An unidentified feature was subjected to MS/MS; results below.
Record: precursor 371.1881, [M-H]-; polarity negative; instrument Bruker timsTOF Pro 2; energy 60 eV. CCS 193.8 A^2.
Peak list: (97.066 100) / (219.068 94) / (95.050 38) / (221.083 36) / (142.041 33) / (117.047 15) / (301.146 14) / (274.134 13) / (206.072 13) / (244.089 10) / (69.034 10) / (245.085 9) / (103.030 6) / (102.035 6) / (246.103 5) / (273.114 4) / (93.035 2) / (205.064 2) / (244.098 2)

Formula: C23H24N4O
Rdbe: 14
Smiles: c1cncc(-c2nc(NC3C4CCOC4C34CCCC4)c3ccccc3n2)c1
Name: N-{4-oxaspiro[bicyclo[3.2.0]heptane-6,1'-cyclopentan]-7-yl}-2-(pyridin-3-yl)quinazolin-4-amine
